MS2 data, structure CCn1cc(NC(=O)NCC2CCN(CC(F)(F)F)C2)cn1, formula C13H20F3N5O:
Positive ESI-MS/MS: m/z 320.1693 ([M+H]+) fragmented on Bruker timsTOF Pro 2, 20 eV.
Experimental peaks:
| mass | rel. int. | Annotation |
| :--- | :--- | :--- |
| 112.0872 | 64 | C5H10N3+ |
| 138.0668 | 29 | C6H8N3O+ |
| 164.0685 | 4 | C7H9F3N+ |
| 166.0845 | 7 | C7H11F3N+ |
| 183.1108 | 37 | C7H14F3N2+ |
| 209.0903 | 100 | C8H12F3N2O+ |
| 320.1698 | 35 | C13H21F3N5O+ |
CCS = 171.9
